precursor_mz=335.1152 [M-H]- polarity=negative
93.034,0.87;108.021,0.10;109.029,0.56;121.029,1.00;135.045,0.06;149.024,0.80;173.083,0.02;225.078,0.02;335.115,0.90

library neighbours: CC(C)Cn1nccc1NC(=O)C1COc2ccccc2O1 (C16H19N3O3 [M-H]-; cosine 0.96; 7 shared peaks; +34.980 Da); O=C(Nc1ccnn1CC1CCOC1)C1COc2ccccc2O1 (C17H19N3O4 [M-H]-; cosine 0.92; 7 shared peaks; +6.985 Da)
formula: C18H16N4O3
groups: amide; benzene ring; pyridine; pyrazole
name: N-{1-[(pyridin-2-yl)methyl]-1H-pyrazol-5-yl}-2,3-dihydro-1,4-benzodioxine-2-carboxamide
smiles: O=C(Nc1ccnn1Cc1ccccn1)C1COc2ccccc2O1
instrument: Bruker timsTOF Pro 2
collision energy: 20/40/60 eV combined
ccs: 192.2
